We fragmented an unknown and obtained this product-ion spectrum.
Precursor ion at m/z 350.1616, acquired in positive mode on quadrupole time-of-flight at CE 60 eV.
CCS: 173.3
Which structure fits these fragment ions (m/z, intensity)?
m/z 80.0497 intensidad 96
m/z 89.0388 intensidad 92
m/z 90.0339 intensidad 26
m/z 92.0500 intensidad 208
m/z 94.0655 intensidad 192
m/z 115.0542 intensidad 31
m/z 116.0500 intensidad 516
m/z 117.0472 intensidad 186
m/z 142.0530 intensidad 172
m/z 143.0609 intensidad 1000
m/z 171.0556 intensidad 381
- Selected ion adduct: [M+H]+
- Formula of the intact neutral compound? C19H19N5O2
- Suggested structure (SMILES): CN(Cc1cccnc1)C(=O)CNC(=O)c1cccc(-n2cccn2)c1
- Substance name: N-methyl-2-{[3-(1H-pyrazol-1-yl)phenyl]formamido}-N-[(pyridin-3-yl)methyl]acetamide
